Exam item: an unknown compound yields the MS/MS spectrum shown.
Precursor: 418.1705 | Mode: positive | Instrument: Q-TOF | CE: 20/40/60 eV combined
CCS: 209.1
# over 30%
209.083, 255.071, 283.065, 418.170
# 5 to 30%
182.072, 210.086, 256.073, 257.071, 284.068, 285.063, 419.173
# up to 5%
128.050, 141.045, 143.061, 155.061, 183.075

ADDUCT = [M+H]+
NEUTRAL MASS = 417.1623
PRECURSOR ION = C23H24N5OS+
FRAGMENTS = 283.065 C14H11N4OS+; 255.071 C13H11N4S+; 209.083 C12H9N4+; 128.050 C9H6N+
FORMULA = C23H23N5OS
RDBE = 15
GROUPS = amide, thioether, benzene ring, pyrazole, pyrimidine
SMILES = Cc1cc(C)c(NC(=O)CSc2nc(C)nc3c2cnn3-c2ccccc2)c(C)c1
